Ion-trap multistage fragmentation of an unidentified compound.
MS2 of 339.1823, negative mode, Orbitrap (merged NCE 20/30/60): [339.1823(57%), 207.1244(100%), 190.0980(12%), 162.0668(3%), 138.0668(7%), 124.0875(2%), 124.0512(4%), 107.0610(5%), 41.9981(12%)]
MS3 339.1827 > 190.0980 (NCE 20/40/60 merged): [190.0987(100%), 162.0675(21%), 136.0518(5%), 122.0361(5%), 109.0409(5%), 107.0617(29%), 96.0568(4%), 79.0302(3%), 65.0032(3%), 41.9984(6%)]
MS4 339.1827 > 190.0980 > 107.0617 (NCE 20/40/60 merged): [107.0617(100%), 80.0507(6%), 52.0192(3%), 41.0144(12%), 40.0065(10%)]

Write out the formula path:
C19H23N4O2- -(C9H11NO)-> C10H12N3O- -(C4H5NO)-> C6H7N2-
Which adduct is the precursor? [M-H]-
What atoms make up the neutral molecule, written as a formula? C19H24N4O2
Give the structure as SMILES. Cc1ccc(CC(=O)NC2CCCN(c3nc(C)cc(=O)[nH]3)C2)cc1
